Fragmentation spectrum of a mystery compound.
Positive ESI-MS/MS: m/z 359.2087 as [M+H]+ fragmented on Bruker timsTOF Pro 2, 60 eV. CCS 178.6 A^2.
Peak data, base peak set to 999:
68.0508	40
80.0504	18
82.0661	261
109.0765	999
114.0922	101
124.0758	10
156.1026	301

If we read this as [M+H]+, the neutral should be 359.2087 - 1.0073 = 358.2014 Da.
43 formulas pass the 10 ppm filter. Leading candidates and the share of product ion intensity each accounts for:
C16H27FN4O4 -0.6 ppm, 100%
C12H26N10OS +0.7 ppm, 100%
C19H26N4O3 +2.6 ppm, 100%
Coverage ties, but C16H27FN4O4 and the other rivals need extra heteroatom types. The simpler C19H26N4O3 is right (+2.6 ppm; RDBE 9).
Interpreting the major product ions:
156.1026 C8H14NO2+, loss of C11H13N3O
114.0922 C6H12NO+, loss of C13H15N3O2
109.0765 C6H9N2+, loss of C13H18N2O3
82.0661 C5H8N+, loss of C14H19N3O3
68.0508 C4H6N+, loss of C15H21N3O3
Fragment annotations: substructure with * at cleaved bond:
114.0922 *CC1CC(OC)CN1*
109.0765 *Cc1c(C)n[nH]c1C
The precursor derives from 3-(3,5-dimethyl-1H-pyrazol-4-yl)-1-[(2S,4R)-4-methoxy-2-[(pyridin-3-yloxy)methyl]pyrrolidin-1-yl]propan-1-one (C19H26N4O3), SMILES COC1CC(COc2cccnc2)N(C(=O)CCc2c(C)n[nH]c2C)C1.
